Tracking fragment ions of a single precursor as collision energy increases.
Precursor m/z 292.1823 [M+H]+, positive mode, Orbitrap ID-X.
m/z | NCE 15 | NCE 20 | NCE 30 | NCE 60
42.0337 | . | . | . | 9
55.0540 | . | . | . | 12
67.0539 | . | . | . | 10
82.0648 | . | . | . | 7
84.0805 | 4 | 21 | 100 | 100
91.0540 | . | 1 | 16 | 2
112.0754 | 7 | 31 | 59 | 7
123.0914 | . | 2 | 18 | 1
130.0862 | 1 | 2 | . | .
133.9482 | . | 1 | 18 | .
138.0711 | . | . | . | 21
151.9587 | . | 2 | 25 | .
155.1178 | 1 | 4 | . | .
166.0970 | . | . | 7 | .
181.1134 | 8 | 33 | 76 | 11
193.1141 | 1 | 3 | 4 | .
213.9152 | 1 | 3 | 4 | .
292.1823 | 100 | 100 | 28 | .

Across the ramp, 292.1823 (C16H23FN3O+) is the base peak at the low end and 84.0805 (C5H10N+) at the high end.
Q: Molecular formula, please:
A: C16H22FN3O
Q: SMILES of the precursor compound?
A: CC1(C(=O)N2CCN(c3ccccc3F)CC2)CCNC1
